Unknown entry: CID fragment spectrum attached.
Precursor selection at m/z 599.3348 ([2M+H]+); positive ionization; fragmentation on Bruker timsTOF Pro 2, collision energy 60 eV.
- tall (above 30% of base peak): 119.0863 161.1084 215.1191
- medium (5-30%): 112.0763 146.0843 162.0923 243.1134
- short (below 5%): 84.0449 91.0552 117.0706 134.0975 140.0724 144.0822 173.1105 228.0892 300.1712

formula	C17H21N3O2
groups	lactam, benzene ring
name	4-{3-[(2,5-dimethylphenyl)methyl]-1,2,4-oxadiazol-5-yl}-1-ethylpyrrolidin-2-one
smiles	CCN1CC(c2nc(Cc3cc(C)ccc3C)no2)CC1=O
